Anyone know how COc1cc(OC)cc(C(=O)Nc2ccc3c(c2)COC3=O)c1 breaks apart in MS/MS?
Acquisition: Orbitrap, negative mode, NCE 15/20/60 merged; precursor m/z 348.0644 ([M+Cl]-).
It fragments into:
95.013  165
122.037  179
123.008  23
138.032  27
174.019  22
296.056  34
297.064  128
312.088  1000
